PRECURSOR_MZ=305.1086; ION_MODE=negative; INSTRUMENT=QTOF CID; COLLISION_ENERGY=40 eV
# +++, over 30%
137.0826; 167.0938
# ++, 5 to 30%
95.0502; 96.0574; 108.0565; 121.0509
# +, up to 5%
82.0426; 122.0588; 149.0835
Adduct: [M-H]-
Formula: C14H18N4O2S
Smiles: c1(C2CN(C(=O)CCc3cccs3)CCO2)nc(C)n[nH]1
